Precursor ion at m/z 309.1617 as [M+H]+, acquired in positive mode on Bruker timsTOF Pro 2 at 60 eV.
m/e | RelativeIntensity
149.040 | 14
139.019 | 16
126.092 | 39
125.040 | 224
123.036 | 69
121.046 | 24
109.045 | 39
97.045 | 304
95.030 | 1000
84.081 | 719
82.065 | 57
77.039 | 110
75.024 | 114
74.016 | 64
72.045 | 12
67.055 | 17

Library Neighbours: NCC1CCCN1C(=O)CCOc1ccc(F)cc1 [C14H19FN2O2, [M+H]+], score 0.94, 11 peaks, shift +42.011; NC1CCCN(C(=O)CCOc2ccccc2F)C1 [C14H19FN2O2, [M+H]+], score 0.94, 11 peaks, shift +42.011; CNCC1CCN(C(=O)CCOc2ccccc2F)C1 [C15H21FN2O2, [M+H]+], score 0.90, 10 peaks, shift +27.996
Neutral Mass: 308.1536
Formula: C16H21FN2O3
Groups: amide; benzene ring; piperidine; aryl fluoride
Name: N-(1-acetylpiperidin-4-yl)-3-(4-fluorophenoxy)propanamide
Smiles: CC(=O)N1CCC(NC(=O)CCOc2ccc(F)cc2)CC1
